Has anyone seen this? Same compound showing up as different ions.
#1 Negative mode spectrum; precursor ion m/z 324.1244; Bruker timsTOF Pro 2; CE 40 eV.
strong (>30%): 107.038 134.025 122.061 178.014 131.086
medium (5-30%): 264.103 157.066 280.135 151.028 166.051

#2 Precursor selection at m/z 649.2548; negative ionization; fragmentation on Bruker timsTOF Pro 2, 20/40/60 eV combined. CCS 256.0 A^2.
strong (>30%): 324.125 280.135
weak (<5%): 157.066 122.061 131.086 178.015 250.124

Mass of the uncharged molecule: 325.1317 from 324.1244 as [M-H]-; 325.1310 from 649.2548 as [2M-H]-.
{"formula": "C19H19NO4", "fragments": "from the [M-H]- precursor, 178.014 C8H4NO4-; 134.025 C7H4NO2-; 131.086 C10H11-; 122.061 C7H8NO-; 107.038 C6H5NO-", "smiles": "C(=O)(O)c1ccc(NC(=O)C2CC2c2cccc(C)c2)cc1OC", "name": "rac-2-methoxy-4-[(1R,2R)-2-(3-methylphenyl)cyclopropaneamido]benzoic acid"}
